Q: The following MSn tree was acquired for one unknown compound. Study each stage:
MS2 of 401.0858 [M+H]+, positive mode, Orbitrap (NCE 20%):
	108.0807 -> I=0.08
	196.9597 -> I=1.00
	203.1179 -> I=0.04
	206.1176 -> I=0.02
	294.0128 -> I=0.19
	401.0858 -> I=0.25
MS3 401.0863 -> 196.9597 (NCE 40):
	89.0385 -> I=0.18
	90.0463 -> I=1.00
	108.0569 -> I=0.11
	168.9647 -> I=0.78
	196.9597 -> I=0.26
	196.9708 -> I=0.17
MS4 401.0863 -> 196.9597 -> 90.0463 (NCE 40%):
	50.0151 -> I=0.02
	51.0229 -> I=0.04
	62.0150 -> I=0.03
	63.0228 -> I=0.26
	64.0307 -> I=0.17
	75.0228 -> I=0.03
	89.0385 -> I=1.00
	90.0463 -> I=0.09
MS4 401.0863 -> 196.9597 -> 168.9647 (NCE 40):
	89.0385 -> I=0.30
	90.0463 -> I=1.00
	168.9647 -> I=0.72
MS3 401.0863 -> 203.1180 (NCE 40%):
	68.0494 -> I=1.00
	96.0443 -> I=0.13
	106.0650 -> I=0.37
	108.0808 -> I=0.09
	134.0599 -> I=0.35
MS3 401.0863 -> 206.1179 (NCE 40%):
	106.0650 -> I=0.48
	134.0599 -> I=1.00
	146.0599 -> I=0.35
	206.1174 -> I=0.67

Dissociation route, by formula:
C20H22BrN2O2+ -(C12H16N2O)-> C8H6BrO+ -(CBrO)-> C7H6+
C20H22BrN2O2+ -(C12H16N2O)-> C8H6BrO+ -(CO)-> C7H6Br+
C20H22BrN2O2+ -(C8H7BrO)-> C12H15N2O+
formula	C20H21BrN2O2
smiles	Cc1ccc(Br)c(C(=O)N2CCC(C(=O)N(C)c3ccccc3)C2)c1
